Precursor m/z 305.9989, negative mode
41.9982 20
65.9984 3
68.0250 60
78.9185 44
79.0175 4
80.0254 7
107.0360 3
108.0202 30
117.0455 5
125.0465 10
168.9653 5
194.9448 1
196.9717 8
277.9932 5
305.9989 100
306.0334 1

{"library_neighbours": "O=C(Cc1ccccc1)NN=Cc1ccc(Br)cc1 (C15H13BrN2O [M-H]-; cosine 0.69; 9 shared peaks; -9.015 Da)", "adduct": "[M-H]-", "formula": "C11H10BrN5O", "precursor_ion": "C11H9BrN5O-", "smiles": "O=C(Cn1cncn1)NN=Cc1cccc(Br)c1", "instrument": "Orbitrap ID-X, MSn scans merged into one pseudo-MS2", "collision_energy": "stepped or merged NCE 20/30/40/60"}
